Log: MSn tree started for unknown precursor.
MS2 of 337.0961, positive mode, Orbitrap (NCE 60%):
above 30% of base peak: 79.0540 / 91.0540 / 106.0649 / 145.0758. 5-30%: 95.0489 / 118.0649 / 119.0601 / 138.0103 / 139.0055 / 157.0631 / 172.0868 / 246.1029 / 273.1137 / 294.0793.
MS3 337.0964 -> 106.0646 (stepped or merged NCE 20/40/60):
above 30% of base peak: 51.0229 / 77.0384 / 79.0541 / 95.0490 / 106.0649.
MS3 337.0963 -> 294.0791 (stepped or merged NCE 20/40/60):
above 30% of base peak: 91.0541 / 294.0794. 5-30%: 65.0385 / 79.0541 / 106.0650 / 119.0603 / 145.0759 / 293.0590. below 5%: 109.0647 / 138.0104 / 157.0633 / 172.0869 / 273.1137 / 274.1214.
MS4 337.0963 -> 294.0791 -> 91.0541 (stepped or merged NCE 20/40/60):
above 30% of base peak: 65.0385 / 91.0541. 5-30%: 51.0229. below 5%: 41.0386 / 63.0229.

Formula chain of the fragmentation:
C17H14ClN6+ -(HN3)-> C17H13ClN3+ -(C10H6ClN3)-> C7H7+
1. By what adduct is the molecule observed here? [M+H]+
2. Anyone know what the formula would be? C17H13ClN6
3. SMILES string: c1cc(-n2nnnc2-c2cnn(-c3ccc(Cl)cc3)c2)ccc1C
